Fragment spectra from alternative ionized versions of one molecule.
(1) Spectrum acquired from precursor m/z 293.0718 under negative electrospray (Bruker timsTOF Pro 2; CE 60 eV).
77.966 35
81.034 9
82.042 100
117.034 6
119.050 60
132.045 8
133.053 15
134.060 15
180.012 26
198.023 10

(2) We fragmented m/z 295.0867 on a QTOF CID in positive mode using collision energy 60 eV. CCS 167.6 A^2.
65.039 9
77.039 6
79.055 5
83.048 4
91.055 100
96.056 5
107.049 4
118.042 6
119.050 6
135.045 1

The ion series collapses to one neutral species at 294.0791 from 293.0718 as [M-H]-; 294.0794 from 295.0867 as [M+H]+.
{"formula": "C12H14N4O3S", "fragments": "from the [M-H]- precursor, 198.023 C8H8NO3S-, 180.012 C8H6NO2S-, 119.050 C8H7O-, 82.042 C3H4N3-, 77.966 NO2S-", "name": "N-[2-(1H-1,2,4-triazol-5-yl)ethyl]-2,3-dihydro-1-benzofuran-7-sulfonamide", "smiles": "O=S(=O)(NCCc1ncn[nH]1)c1cccc2c1OCC2"}
